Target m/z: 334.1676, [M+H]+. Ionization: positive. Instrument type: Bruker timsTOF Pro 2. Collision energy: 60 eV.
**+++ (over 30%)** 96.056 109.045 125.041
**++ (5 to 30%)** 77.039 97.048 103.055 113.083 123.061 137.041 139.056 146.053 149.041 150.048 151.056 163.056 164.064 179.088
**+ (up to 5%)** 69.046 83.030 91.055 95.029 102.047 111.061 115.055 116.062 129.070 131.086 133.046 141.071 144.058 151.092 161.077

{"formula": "C16H20FN5O2", "smiles": "Cn1cnc(CNC(=O)NC2CC(C)(C)Oc3cc(F)ccc32)n1", "name": "1-(7-fluoro-2,2-dimethyl-3,4-dihydro-2H-1-benzopyran-4-yl)-3-[(1-methyl-1H-1,2,4-triazol-3-yl)methyl]urea"}
